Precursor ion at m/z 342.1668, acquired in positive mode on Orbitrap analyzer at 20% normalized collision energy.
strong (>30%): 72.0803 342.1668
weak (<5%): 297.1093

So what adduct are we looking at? [M+H]+. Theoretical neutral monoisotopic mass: 341.1596. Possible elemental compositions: C16H27N3OS2 (-0.1 ppm), C13H28NO7P (-2.4 ppm), C18H28ClNOS (+4.4 ppm), C13H20FN7O3 (-4.8 ppm); 25 CHNOPSFCl formulas within 5 ppm. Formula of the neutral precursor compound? C16H27N3OS2. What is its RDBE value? 5. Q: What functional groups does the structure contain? amide, tertiary amine, thioether, piperidine, thiazole. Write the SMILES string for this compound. CC1CCCN(C(=O)Cc2csc(SCCN(C)C)n2)C1C.
